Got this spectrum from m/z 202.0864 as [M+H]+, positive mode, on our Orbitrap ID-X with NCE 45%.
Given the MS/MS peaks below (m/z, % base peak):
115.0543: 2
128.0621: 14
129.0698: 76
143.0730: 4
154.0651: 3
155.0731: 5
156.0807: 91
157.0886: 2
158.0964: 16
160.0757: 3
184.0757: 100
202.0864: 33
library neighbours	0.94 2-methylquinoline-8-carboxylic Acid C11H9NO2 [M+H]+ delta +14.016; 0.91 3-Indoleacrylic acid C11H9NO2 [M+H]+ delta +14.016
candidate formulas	C12H11NO2 (+0.7 ppm), C5H11N7S (-2.7 ppm), C7H14F3NS (-3.9 ppm), C9H12FNO3 (-5.0 ppm); 6 CHNOPSFCl formulas within 5 ppm
formula	C12H11NO2
neutral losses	H2O (water) to 184.0757, CO2 (carbon dioxide) to 158.0964, CH2O2 (formic acid (or H2O + CO)) to 156.0807
smiles	Cc1nc2ccccc2c(C)c1C(=O)O
name	2,4-dimethylquinoline-3-carboxylic Acid
